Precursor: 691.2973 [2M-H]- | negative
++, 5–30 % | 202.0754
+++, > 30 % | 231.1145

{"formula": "C18H22N2O5", "fragments": "231.1145 C13H15N2O2-; 202.0754 C11H10N2O2-", "groups": "carboxylic acid, amide, imide, benzene ring", "smiles": "CCC1(c2ccc(NC(=O)C(C)(C)C(=O)O)cc2)CCC(=O)NC1=O", "instrument": "Bruker timsTOF Pro 2", "collision_energy": "60 eV", "ccs": "247.9"}
